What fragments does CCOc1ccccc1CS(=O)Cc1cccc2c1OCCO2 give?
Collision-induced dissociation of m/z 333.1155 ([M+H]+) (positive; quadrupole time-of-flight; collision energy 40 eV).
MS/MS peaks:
dominant (>30%)	91.0552 [C7H7+], 149.0609 [C9H9O2+], 135.0815 [C9H11O+]
intermediate (5-30%)	107.0503 [C7H7O+], 107.0868 [C8H11+], 77.0391 [C6H5+], 117.0711 [C9H9+], 79.0545 [C6H7+]
minor (<5%)	105.0703 [C8H9+], 105.0345 [C7H5O+], 103.0547 [C8H7+], 115.0553 [C9H7+], 121.0653 [C8H9O+], 93.0711 [C7H9+]
